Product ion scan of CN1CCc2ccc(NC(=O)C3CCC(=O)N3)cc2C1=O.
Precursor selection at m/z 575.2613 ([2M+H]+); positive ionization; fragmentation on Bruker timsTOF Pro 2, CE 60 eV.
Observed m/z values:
m=288.135;h=63 (C15H18N3O3+)
m=177.103;h=1000 (C10H13N2O+)
m=120.082;h=96 (C8H10N+)
m=84.044;h=212 (C4H6NO+)
